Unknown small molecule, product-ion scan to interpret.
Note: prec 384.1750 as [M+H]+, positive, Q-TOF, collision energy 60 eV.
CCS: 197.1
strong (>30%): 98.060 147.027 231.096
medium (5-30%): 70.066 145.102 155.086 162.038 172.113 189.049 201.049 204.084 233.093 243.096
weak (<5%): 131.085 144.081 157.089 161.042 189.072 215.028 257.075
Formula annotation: C21H25N3O2S. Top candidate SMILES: CCC(=O)N1CCC(C(=O)Nc2nc(-c3ccc4c(c3)CCCC4)cs2)C1.
